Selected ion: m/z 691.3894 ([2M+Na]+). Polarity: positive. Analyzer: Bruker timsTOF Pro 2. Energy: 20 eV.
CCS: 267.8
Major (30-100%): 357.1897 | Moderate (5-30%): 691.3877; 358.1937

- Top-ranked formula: C17H26N4O3
- Give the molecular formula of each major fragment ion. 357.1897 C17H26N4NaO3+
